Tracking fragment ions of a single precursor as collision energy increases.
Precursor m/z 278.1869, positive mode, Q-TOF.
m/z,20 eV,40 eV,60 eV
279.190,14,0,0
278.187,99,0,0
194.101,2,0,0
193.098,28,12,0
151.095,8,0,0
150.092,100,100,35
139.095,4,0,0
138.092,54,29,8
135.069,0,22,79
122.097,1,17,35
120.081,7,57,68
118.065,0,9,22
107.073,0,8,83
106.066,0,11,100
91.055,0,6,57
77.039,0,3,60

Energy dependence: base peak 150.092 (C9H12NO+) at low CE -> 106.066 (C7H8N+) at high CE.
- What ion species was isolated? [M+H]+
- Formula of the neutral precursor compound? C15H23N3O2
- Identify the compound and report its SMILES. COc1nc(C)cc(C)c1CNC(=O)NC1CCCC1
